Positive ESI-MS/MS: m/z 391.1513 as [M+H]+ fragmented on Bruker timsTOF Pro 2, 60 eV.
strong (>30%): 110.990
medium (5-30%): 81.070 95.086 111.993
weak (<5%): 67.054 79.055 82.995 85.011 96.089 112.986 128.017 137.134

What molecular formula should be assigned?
C20H26N2O2S2
Resolved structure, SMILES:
CC1(C)CC(NC(=O)c2cccs2)CC(C)(CNC(=O)c2cccs2)C1
